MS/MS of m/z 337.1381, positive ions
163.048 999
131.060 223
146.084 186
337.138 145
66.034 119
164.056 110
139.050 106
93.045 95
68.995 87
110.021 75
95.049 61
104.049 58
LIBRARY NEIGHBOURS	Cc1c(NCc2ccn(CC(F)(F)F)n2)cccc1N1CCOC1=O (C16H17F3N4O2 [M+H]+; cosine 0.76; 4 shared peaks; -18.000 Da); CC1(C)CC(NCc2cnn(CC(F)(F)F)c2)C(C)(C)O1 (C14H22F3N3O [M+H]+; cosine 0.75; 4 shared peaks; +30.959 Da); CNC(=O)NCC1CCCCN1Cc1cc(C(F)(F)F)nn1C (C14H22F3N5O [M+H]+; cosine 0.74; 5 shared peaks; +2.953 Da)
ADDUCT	[M+H]+
NEUTRAL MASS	336.1310
FORMULA	C15H15F3N6
FRAGMENTS	164.056 C6H7F3N2+, 163.048 C6H6F3N2+, 104.049 C7H6N+, 93.045 C5H5N2+, 68.995 CF3+, 66.034 C4H4N+
SMILES	CNc1cccc(-c2cn(Cc3cc(C(F)(F)F)nn3C)nn2)c1
INSTRUMENT	Orbitrap ID-X, MSn scans merged into one pseudo-MS2
COLLISION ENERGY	stepped or merged NCE 20/30/40/60
